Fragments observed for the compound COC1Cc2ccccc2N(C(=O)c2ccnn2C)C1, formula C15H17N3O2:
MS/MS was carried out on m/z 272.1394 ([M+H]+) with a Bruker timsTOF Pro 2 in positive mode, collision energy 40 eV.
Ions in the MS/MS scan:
- high, 30-100%: 109.037 132.046
- mid, 5-30%: 130.068 224.083
Collision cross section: 160.1
